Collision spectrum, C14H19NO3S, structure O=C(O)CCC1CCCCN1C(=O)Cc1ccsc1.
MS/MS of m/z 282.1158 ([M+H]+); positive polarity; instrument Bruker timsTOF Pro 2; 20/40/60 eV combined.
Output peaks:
84.0454|21 C4H6NO+, 97.0111|231 C5H5S+, 122.0973|23 C8H12N+, 138.0917|24 C8H12NO+, 140.1076|1000 C8H14NO+, 158.1181|148 C8H16NO2+, 282.1163|96 C14H20NO3S+
